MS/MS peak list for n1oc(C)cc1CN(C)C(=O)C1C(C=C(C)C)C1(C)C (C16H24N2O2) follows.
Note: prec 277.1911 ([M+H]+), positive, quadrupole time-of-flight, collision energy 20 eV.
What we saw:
151.112,100 = C10H15O+
123.117,82 = C9H15+
277.192,65 = C16H25N2O2+
127.087,54 = C6H11N2O+
153.066,28 = C7H9N2O2+
109.101,10 = C8H13+
81.070,7 = C6H9+
133.102,4 = C10H13+
